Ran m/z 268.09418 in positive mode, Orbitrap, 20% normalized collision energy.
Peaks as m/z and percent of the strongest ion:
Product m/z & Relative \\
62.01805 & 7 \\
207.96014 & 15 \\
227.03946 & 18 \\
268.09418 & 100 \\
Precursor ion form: [M+Na]+. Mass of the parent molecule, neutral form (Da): 245.1052. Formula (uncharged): C14H15NO3.
